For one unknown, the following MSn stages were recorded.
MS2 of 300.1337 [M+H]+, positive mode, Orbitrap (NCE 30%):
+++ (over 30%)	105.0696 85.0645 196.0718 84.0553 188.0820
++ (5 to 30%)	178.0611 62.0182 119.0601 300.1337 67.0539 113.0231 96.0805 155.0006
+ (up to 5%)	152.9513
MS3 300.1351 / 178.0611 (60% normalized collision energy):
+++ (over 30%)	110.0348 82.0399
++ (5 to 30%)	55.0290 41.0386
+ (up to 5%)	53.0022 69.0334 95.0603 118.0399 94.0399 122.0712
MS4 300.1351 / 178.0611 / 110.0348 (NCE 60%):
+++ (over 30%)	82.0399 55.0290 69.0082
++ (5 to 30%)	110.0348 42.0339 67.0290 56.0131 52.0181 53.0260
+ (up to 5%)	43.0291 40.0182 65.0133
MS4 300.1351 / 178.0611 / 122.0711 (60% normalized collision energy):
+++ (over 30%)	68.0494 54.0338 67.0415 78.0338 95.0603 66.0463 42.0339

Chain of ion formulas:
C16H18N3O3+, minus C8H10O gives C8H8N3O2+, minus C4H4O gives C4H4N3O+
C16H18N3O3+, minus C8H10O gives C8H8N3O2+, minus C2O2 gives C6H8N3+
Empirical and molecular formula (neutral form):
C16H17N3O3
Structural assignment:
c1ccccc1C(C)n1ccc(NC(=O)C2(C(=O)O)CC2)n1
